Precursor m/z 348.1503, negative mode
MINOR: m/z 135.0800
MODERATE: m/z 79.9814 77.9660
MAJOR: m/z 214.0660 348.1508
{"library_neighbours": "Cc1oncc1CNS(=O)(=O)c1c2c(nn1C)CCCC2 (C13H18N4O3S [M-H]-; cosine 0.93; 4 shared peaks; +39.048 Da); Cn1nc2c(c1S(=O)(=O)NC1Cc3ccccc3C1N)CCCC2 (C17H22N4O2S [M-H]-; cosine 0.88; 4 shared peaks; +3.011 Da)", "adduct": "[M-H]-", "neutral_mass": "349.1572", "formula": "C16H23N5O2S", "fragments": "79.9814 H2NO2S-; 77.9660 NO2S-", "smiles": "Cn1nc2c(c1S(=O)(=O)NCc1cnn3c1CCCC3)CCCC2", "instrument": "Bruker timsTOF Pro 2", "collision_energy": "stepped 20/40/60 eV", "ccs": "181.3"}
